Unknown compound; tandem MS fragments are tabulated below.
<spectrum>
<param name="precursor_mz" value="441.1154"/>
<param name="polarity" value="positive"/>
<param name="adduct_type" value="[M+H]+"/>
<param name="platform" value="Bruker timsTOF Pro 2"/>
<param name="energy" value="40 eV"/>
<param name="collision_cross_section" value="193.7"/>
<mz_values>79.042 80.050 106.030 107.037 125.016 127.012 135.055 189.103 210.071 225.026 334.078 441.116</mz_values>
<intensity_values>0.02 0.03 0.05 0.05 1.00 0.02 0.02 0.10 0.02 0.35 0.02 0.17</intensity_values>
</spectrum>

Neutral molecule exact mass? 440.1074
Which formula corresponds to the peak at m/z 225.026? C10H10ClN2S+
Which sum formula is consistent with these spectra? C22H21ClN4O2S
Calc. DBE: 14
Annotated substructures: amide, benzene ring, pyridine, piperidine, thiazole, aryl chloride
Structure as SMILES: O=C(N=c1sccn1Cc1ccccc1Cl)C1CCN(C(=O)c2ccncc2)CC1
